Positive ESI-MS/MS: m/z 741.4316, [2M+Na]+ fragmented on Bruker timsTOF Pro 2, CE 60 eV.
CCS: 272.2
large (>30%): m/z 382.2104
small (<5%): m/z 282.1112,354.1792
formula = C20H29N3O3
precursor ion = C40H58N6NaO6+
fragments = 382.2104 C20H29N3NaO3+, 354.1792 C18H25N3NaO3+
smiles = c1c(CC(=O)N2CCN(C)CC2)cccc1NC(=O)C1(COC)CCC1
